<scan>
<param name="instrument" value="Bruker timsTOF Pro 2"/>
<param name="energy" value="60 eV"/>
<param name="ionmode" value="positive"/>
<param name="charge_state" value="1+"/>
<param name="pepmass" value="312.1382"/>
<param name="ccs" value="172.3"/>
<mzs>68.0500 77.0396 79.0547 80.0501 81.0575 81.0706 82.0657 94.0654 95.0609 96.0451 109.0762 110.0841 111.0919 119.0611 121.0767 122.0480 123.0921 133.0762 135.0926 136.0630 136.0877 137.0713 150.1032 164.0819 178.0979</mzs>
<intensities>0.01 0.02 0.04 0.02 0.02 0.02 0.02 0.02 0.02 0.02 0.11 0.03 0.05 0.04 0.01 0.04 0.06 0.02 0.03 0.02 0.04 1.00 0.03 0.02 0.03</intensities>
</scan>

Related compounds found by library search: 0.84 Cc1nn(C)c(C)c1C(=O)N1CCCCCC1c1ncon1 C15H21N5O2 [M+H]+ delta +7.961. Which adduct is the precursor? [M+H]+. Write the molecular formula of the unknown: C14H21N3O3S. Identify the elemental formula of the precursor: C14H22N3O3S+. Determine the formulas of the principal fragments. 137.0713 C7H9N2O+; 136.0877 C7H10N3+; 122.0480 C6H6N2O+; 119.0611 C7H7N2+; 111.0919 C6H11N2+; 110.0841 C6H10N2+; 109.0762 C6H9N2+; 79.0547 C6H7+. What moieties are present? amide, sulfone, pyrazole. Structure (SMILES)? C=CCN(C(=O)c1c(C)nn(C)c1C)C1CCS(=O)(=O)C1.
